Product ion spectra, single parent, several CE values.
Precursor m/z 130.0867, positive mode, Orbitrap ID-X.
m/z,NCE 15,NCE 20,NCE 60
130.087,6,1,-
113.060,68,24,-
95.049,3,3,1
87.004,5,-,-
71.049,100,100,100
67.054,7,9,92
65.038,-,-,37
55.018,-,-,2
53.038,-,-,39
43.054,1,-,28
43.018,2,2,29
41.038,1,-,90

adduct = [M+H]+
formula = C6H11NO2
smiles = C=CC(N)CCC(=O)O
name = vigabatrin
